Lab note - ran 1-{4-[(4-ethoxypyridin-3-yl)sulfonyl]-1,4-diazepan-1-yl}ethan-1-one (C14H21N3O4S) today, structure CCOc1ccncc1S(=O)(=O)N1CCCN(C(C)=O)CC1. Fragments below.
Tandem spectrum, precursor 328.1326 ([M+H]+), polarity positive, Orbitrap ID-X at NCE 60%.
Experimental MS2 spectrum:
High [30-100%]: m/z 58.0649 [C3H8N+]; 101.1070 [C5H13N2+]; 44.0493 [C2H6N+]
Mid [5-30%]: m/z 157.9905 [C5H4NO3S+]; 99.0914 [C5H11N2+]; 56.0492 [C3H6N+]; 84.0804 [C5H10N+]; 70.0648 [C4H8N+]; 82.0648 [C5H8N+]; 96.0441 [C5H6NO+]; 83.0726 [C5H9N+]; 201.0330 [C7H9N2O3S+]; 94.0284 [C5H4NO+]; 100.0754 [C5H10NO+]; 68.0492 [C4H6N+]; 57.0571 [C3H7N+]
